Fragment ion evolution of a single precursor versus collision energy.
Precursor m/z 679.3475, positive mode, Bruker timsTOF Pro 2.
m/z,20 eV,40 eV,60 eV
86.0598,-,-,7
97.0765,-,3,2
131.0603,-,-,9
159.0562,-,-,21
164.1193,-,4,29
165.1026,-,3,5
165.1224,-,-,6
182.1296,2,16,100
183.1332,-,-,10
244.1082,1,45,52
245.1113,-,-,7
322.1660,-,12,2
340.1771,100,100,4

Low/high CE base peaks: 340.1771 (C18H22N5O2+) / 182.1296 (C9H16N3O+).
Q: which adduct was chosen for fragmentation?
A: [2M+H]+
Q: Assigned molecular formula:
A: C18H21N5O2
Q: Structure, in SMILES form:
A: Cc1c(C2OCCC2NC(=O)Cc2ccc3cn[nH]c3c2)cnn1C
